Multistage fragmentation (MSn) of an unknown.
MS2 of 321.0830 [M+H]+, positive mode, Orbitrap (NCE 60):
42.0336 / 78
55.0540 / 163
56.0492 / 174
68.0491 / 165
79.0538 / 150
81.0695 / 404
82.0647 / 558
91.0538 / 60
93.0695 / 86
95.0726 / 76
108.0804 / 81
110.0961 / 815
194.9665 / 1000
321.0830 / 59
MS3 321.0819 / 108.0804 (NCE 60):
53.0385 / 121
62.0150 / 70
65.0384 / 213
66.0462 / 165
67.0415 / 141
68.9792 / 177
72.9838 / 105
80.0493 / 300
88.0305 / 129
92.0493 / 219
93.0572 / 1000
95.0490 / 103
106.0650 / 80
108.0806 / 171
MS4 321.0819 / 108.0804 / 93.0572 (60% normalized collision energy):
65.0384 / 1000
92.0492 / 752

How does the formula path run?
C16H18ClN2OS+, minus C9H8ClNOS gives C7H10N+, minus CH3 gives C6H7N+
Formula:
C16H17ClN2OS
Class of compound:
Benzothiophenes / 1-benzothiophenes
Which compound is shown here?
Encenicline
Inferred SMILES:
O=C(NC1CN2CCC1CC2)c1cc2cccc(Cl)c2s1
